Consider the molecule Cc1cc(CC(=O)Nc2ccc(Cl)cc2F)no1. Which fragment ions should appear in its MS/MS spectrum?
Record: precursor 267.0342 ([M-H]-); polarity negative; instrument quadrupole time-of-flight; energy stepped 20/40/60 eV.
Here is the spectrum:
-----
(69.0351,63)
(78.0350,56) = C5H4N-
(82.0292,82) = C4H4NO-
(94.0307,253)
(96.0453,640) = C5H6NO-
(151.9913,107) = C7H3ClNO-
(183.9957,45)
(191.0026,251)
(192.0220,383)
(247.0275,1000) = C12H8ClN2O2-
-----
Collision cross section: 158.6
